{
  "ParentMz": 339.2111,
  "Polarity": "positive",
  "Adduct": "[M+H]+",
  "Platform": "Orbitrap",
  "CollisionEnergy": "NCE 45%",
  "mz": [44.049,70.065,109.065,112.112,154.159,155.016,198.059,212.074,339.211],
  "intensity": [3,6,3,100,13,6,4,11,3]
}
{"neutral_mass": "338.2028", "formula": "C18H30N2O2S", "class": "Benzenesulfonamides", "groups": "tertiary amine, sulfonamide, benzene ring, piperidine", "smiles": "Cc1cccc(S(=O)(=O)N(C)C(C)CCN2CCC(C)CC2)c1"}
